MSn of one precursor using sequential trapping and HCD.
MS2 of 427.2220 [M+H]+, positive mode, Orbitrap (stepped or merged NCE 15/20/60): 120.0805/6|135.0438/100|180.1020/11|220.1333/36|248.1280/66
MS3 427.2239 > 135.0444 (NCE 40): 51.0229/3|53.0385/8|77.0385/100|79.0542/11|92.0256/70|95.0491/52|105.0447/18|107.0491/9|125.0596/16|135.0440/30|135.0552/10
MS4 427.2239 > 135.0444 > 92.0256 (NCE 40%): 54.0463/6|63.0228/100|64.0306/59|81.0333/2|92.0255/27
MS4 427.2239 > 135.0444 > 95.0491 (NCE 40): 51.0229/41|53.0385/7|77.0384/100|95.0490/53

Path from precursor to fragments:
C24H31N2O5+ -(C16H24N2O3)-> C8H7O2+ -(C2H3O)-> C6H4O+
C24H31N2O5+ -(C16H24N2O3)-> C8H7O2+ -(C2O)-> C6H7O+
{"formula": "C24H30N2O5", "smiles": "COC(=O)C(Cc1ccccc1)NC(=O)C(CC(C)C)NC(=O)c1ccc(OC)cc1"}
